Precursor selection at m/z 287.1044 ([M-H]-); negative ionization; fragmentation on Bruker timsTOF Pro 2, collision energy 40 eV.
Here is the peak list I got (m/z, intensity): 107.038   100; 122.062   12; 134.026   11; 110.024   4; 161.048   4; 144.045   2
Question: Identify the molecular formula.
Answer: C15H16N2O4
Question: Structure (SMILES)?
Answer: COc1ccccc1NC(=O)CCNC(=O)c1ccoc1
